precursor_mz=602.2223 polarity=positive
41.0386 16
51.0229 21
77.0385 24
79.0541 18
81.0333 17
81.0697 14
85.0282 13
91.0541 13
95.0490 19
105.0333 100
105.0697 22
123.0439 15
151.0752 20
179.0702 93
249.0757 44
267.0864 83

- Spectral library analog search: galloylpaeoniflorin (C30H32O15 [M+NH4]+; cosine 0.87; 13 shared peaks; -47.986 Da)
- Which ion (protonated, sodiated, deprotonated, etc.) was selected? [M+NH4]+
- Candidate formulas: C30H32O12 (-1.5 ppm), C25H35F3O10S (-3.1 ppm), C14H31F6N8O8P (-3.8 ppm); 364 CHNOPSFCl formulas within 5 ppm
- Formula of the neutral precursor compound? C30H32O12
- What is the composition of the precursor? C30H36NO12+
- Assign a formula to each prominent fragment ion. 267.0864 C13H15O6+; 179.0702 C10H11O3+; 105.0333 C7H5O+
- Which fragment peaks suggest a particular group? 105.0333 = benzoyl, 77.0385 = phenyl
- What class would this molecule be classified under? Lipids and lipid-like molecules > Prenol lipids > Terpene glycosides
- State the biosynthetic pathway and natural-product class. Terpenoids; Monoterpenoids; Pinane monoterpenoids
- What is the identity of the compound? Benzoylpaeoniflorin
- Structure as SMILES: CC12CC3(O)OC(O1)C1(COC(=O)c4ccccc4)C3CC21OC1OC(COC(=O)c2ccccc2)C(O)C(O)C1O
- Family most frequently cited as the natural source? Paeoniaceae
- MS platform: Orbitrap ID-X, MSn scans merged into one pseudo-MS2
- Energy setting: NCE 15/20/40/60 merged
